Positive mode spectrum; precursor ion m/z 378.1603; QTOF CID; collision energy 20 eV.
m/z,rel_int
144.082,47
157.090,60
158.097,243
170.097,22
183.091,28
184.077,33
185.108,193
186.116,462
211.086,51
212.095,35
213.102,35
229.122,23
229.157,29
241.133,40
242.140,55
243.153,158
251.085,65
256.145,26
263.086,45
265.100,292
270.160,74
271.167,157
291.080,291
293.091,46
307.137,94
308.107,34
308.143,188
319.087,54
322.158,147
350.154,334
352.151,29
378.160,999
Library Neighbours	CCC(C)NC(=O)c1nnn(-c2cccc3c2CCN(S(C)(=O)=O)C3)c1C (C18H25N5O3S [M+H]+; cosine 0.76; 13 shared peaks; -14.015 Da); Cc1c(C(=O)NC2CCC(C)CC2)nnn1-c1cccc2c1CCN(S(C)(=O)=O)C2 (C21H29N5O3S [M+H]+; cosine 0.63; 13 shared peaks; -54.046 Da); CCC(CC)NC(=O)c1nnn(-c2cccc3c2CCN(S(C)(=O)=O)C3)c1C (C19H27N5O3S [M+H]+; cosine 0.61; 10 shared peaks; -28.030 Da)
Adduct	[M+H]+
Neutral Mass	377.1522
Candidate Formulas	C14H24FN5O4S (-0.7 ppm), C17H23N5O3S (+2.3 ppm), C20H19F4N3 (+4.0 ppm), C9H28ClN9OS2 (-4.4 ppm); 94 CHNOPSFCl formulas within 10 ppm
Formula	C17H23N5O3S
Fragments	319.087 C14H15N4O3S+, 270.160 C16H20N3O+, 242.140 C13H16N5+
Rdbe	9
Groups	amide, sulfonamide, benzene ring
Smiles	CCCNC(=O)c1nnn(-c2cccc3c2CCN(S(C)(=O)=O)C3)c1C
Name	1-(2-methanesulfonyl-1,2,3,4-tetrahydroisoquinolin-5-yl)-5-methyl-N-propyl-1H-1,2,3-triazole-4-carboxamide
